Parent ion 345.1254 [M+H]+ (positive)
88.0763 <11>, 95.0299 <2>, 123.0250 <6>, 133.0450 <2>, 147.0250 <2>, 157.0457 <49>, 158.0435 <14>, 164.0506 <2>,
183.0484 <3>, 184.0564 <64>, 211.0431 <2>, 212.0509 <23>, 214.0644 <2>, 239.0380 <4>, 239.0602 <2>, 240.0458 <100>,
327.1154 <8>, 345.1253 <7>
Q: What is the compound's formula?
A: C18H17FN2O4
Q: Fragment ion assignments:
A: 327.1154 C18H16FN2O3+, 240.0458 C14H7FNO2+, 212.0509 C13H7FNO+, 184.0564 C12H7FN+, 88.0763 C4H10NO+
Q: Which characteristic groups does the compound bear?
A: amide, alcohol, benzene ring, aryl fluoride
Q: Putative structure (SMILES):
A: CC(CO)(CO)NC(=O)c1ccc2noc(-c3ccc(F)cc3)c2c1
Q: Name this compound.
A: N-(1,3-dihydroxy-2-methylpropan-2-yl)-3-(4-fluorophenyl)-2,1-benzoxazole-5-carboxamide
Q: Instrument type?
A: Bruker timsTOF Pro 2
Q: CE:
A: stepped 20/40/60 eV
Q: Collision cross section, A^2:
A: 186.0
